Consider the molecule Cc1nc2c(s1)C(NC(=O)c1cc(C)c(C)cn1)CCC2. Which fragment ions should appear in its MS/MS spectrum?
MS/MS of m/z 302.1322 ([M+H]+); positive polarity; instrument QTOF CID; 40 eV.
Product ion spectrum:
high: 106.066	108.081	111.027	152.053	195.060 | mid: 77.039	134.061	302.133 | low: 79.055	94.066	118.066	167.028
CCS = 176.0
